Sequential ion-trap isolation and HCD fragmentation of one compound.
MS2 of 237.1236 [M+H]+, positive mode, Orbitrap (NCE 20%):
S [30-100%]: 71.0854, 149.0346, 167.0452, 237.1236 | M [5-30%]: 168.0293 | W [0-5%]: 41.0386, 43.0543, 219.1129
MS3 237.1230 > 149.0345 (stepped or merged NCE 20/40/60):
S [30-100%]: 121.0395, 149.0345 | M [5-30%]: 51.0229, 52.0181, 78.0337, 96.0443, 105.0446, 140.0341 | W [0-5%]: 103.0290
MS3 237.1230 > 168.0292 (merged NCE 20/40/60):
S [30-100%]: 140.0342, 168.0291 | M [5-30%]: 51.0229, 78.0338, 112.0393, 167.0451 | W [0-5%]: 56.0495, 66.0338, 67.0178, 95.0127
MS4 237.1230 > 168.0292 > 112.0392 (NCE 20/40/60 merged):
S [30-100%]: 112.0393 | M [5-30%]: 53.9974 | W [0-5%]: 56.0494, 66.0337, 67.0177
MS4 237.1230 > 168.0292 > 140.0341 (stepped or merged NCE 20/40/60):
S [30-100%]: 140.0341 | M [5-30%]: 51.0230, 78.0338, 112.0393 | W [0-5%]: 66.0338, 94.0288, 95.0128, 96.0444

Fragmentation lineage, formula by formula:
C12H17N2O3+ -(C5H12O)-> C7H5N2O2+
Which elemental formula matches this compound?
C12H16N2O3
Give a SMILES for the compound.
CC(C)(C)CNC(=O)c1ccc(C(=O)O)cn1
